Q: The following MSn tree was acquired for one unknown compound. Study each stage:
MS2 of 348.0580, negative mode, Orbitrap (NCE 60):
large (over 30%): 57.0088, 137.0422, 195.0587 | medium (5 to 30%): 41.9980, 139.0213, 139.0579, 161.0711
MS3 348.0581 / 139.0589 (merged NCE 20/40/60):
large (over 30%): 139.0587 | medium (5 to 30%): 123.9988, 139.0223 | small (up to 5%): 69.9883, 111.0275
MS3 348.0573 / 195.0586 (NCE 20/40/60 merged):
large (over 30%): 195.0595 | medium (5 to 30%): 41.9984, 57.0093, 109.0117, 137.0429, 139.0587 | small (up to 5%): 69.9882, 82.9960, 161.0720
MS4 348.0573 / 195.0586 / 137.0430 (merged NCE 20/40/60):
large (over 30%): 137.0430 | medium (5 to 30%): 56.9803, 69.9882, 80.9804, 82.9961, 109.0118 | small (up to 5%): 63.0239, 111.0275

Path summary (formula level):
C16H15ClN3O2S-, minus C8H4ClN3O2 gives C8H11S-
Adduct	[M-H]-
Formula	C16H16ClN3O2S
Smiles	O=C(NNC(=O)c1csc2c1CCCC2)Nc1cccc(Cl)c1
